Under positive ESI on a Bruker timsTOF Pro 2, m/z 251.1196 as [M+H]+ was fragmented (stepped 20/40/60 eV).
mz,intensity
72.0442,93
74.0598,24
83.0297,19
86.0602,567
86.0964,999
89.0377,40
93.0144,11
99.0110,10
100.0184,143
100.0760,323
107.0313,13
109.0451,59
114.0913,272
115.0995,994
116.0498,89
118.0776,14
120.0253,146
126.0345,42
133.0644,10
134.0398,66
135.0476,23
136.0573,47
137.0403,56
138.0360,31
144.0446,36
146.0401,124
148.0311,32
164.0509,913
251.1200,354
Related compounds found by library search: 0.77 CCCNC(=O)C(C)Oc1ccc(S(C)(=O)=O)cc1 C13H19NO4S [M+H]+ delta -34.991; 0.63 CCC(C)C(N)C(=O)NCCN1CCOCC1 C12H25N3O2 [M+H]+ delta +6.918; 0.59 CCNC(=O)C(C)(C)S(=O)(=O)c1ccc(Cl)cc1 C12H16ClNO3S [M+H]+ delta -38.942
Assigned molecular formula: C13H15FN2O2
Sum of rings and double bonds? 7
SMILES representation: CCCNC(=O)C(C)Oc1ccc(C#N)c(F)c1
